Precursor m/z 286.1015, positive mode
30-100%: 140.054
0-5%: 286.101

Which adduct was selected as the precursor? [M+H]+. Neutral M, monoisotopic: 285.0936. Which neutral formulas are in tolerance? C15H15N3OS (+2.2 ppm), C12H13F6N (-3.5 ppm), C14H17ClFNO2 (+3.6 ppm), C20H12FN (-4.0 ppm); 30 CHNOPSFCl formulas within 10 ppm. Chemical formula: C15H15N3OS. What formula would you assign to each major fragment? 140.054 C7H10NS+. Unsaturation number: 10. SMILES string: Cc1cnc(C(C)(C)NC(=O)c2cccc(C#N)c2)s1. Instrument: Bruker timsTOF Pro 2. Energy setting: 20 eV. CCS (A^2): 171.8.
